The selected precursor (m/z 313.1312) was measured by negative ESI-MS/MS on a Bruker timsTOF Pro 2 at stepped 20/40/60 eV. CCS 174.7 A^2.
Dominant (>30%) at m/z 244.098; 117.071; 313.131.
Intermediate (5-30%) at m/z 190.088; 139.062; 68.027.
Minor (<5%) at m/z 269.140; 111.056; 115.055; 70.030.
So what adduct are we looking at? [M-H]-. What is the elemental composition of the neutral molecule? C16H18N4O3. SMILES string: c1(C2CN(C(=O)CCn3ccnn3)CC2C(=O)O)ccccc1.
